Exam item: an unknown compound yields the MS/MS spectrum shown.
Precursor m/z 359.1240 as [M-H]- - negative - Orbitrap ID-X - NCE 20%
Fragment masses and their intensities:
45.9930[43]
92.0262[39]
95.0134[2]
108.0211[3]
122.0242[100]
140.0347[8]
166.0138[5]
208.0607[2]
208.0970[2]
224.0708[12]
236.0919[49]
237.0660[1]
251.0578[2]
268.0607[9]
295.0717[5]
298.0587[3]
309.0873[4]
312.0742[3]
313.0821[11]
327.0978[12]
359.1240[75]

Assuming [M-H]-, what neutral mass results? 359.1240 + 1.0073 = 360.1313 Da.
Against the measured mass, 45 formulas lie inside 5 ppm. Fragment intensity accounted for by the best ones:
C13H21ClN6O4 0.0 ppm, 95%
C12H21N6O5P +0.5 ppm, 95%
C16H22F2N2O3S -1.8 ppm, 96%
C11H17FN8O5 +1.9 ppm, 95%
C18H20N2O6 -2.4 ppm, 97%
best_formula=C18H20N2O6 ppm_error=-2.4 rdbe=10
Interpretation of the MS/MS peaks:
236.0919 C12H14NO4-, loss of C6H5NO2
224.0708 C14H10NO2-, loss of C4H9NO4
122.0242 C6H4NO2-, loss of C12H15NO4
92.0262 C6H4O-, loss of C12H15N2O5
45.9930 NO2-, loss of C18H19NO4
Portions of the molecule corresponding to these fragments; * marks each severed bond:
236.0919 *C1C(C(=O)OC)=C(C)NC(C)=C1C(=O)OCC
122.0242 *c1cccc([N+](=O)[O-])c1
Which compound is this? nitrendipine, C18H20N2O6, SMILES CCOC(=O)C1=C(C)NC(C)=C(C(=O)OC)C1c1cccc([N+](=O)[O-])c1.
What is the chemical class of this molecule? Organoheterocyclic compounds > Pyridines and derivatives > Hydropyridines
